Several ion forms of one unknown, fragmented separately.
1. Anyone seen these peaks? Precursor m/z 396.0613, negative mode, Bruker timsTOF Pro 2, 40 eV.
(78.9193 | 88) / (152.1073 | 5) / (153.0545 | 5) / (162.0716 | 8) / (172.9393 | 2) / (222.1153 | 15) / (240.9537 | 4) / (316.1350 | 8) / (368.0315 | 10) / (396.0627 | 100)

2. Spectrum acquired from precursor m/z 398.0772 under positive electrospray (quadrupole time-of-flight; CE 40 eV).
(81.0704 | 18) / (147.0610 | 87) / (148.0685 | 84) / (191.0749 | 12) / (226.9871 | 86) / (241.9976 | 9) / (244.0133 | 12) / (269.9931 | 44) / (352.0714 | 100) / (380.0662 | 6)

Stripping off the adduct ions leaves 397.0686 from 396.0613 as [M-H]-, 397.0699 from 398.0772 as [M+H]+.
{"formula": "C18H21BrFNO3", "fragments": "from the [M+H]+ precursor, 352.0714 C17H20BrFNO+; 269.9931 C11H10BrFNO+; 226.9871 C10H9BrF+; 148.0685 C10H9F+; 147.0610 C10H8F+", "smiles": "O=C(O)C1CCC(C(=O)N2CCCC2c2cc(F)cc(Br)c2)CC1"}
